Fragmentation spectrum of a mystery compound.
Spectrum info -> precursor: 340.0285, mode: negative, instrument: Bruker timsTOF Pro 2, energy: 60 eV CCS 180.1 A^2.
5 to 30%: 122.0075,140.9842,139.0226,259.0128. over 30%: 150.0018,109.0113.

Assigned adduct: [M-H]-. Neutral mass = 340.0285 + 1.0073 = 341.0358 Da.
At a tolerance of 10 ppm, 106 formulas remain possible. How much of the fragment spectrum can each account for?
C17H11NO5S 0.0 ppm, 100%
C11H10F3NO8 -0.2 ppm, 100%
C15H13F2NO2S2 +0.6 ppm, 100%
C9H15N3O7S2 +1.9 ppm, 100%
C14H9F2NO7 +3.1 ppm, 100%
C17H11NO5S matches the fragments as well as C15H13F2NO2S2; still, the formula is C15H13F2NO2S2 (+0.6 ppm, RDBE 9).
Taking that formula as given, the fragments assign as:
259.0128 C13H9NOS2-, loss of C2H3F2O
150.0018 C7H4NOS-, loss of C8H8F2OS
139.0226 C7H7OS-, loss of C8H5F2NOS
122.0075 C6H4NS-, loss of C9H8F2O2S
109.0113 C6H5S-, loss of C9H7F2NO2S
Substructures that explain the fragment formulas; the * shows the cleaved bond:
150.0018 *Sc1ccc(NC(*)=O)cc1
139.0226 *c1cc2c(s1)CCOC2
122.0075 *Nc1ccc(S*)cc1
109.0113 *Sc1ccc(*)cc1
The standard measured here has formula C15H13F2NO2S2 and structure O=C(Nc1ccc(SC(F)F)cc1)c1cc2c(s1)CCOC2.
